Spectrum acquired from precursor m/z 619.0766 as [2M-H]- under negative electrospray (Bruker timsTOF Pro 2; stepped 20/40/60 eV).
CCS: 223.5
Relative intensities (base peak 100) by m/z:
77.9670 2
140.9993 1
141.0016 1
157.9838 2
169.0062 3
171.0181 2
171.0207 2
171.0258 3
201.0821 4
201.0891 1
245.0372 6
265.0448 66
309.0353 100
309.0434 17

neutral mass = 310.0424
precursor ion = C26H21F2N4O8S2-
fragments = 309.0353 C13H10FN2O4S-
formula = C13H11FN2O4S
rdbe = 9
groups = carboxylic acid; sulfonamide; benzene ring; pyridine; aryl fluoride
smiles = O=C(O)c1ccc(F)c(S(=O)(=O)NCc2ccccn2)c1
